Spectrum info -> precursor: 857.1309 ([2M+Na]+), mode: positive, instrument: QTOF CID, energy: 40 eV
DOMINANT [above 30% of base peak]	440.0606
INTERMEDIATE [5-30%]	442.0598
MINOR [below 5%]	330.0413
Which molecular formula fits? C20H19NO5S2. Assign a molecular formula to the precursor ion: C40H38N2NaO10S4+.
